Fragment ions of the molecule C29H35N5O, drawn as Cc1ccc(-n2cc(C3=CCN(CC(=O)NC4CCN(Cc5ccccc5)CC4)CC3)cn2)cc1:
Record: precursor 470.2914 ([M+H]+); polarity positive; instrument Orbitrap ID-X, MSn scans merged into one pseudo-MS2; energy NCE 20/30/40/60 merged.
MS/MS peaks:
[65.0385, Intensität 6.6 <C5H5+>; 82.0652, Intensität 4.5 <C5H8N+>; 91.0542, Intensität 75.6 <C7H7+>; 94.0651, Intensität 4.0 <C6H8N+>; 109.0648, Intensität 3.1 <C7H9O+>; 118.0652, Intensität 8.0 <C8H8N+>; 119.0604, Intensität 3.3 <C7H7N2+>; 172.1123, Intensität 19.6 <C12H14N+>; 174.1280, Intensität 22.6 <C12H16N+>; 191.1545, Intensität 3.2 <C12H19N2+>; 211.1232, Intensität 49.3 <C14H15N2+>; 223.1232, Intensität 10.6 <C15H15N2+>; 260.1758, Intensität 100.0 <C15H22N3O+>; 470.2920, Intensität 8.7 <C29H36N5O+>]
